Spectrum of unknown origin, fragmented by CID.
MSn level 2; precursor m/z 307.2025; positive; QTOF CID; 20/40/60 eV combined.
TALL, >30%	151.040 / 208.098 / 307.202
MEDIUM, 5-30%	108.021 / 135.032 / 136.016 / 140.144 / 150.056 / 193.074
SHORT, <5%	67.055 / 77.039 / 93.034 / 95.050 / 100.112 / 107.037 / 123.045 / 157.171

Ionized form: [M+H]+. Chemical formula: C17H26N2O3. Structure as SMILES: C1(C)CCCN(CC(C)NC(=O)c2cccc(OC)c2O)C1.
